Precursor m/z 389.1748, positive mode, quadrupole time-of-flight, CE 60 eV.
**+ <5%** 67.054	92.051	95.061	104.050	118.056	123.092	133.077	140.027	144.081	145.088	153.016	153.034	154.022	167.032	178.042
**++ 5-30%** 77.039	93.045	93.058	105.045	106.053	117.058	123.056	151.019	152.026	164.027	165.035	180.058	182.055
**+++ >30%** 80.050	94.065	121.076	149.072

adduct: [M+H]+
precursor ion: C20H26ClN4O2+
formula: C20H25ClN4O2
groups: amide; pyridine; piperidine; pyrazole; aryl chloride
smiles: CC1Cc2c(nn(C)c2C(=O)N2CCC(c3ccc(Cl)cn3)CC2)C(C)O1
